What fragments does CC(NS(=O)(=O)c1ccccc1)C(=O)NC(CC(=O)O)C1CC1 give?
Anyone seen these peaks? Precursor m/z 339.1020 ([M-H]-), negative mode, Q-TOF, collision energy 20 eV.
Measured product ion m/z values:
{227.049 [100]  339.103 [63]  141.002 [62]  197.093 [26]  156.012 [2]}
CCS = 173.8
